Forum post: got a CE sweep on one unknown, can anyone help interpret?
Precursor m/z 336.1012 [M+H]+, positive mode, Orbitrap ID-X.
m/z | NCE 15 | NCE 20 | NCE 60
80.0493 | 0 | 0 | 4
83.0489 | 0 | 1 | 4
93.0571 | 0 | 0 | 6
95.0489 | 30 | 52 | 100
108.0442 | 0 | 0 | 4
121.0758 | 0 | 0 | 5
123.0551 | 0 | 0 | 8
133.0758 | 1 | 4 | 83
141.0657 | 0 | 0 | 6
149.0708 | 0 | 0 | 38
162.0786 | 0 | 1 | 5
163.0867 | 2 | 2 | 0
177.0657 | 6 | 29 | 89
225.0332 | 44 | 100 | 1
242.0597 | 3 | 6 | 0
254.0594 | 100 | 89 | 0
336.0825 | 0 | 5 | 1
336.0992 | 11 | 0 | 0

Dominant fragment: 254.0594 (C10H12N3O3S+) at low energy, 95.0489 (C6H7O+) at high energy.
1. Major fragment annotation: 254.0594 C10H12N3O3S+, 225.0332 C9H9N2O3S+, 149.0708 C8H9N2O+, 133.0758 C8H9N2+, 95.0489 C6H7O+
2. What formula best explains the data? C15H17N3O4S
3. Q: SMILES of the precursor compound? Cc1ccc(CNS(=O)(=O)c2ccc(-c3n[nH]c(C)c3C)o2)o1
4. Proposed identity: 5-(3,4-DIMETHYL-1H-PYRAZOL-5-YL)-N-[(5-METHYLFURAN-2-YL)METHYL]FURAN-2-SULFONAMIDE
